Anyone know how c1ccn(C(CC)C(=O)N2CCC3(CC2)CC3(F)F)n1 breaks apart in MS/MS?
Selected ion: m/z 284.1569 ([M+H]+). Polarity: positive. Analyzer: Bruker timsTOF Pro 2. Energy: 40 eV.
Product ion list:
| m/z | rel. int. |
|---|---|
| 109.0766 | 100 |
| 81.0458 | 35 |
| 111.0610 | 34 |
| 174.0732 | 29 |
| 109.0454 | 27 |
| 91.0549 | 11 |
| 166.1235 | 7 |
| 138.1284 | 6 |
